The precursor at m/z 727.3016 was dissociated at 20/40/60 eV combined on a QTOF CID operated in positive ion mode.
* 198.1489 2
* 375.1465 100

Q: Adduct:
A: [2M+Na]+
Q: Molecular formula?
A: C18H25ClN2O3
Q: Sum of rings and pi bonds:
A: 7
Q: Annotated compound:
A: 1-(2-chlorophenyl)-3-{[(4-hydroxyoxan-4-yl)methyl](methyl)amino}piperidin-2-one
Q: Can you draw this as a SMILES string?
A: CN(CC1(O)CCOCC1)C1CCCN(c2ccccc2Cl)C1=O
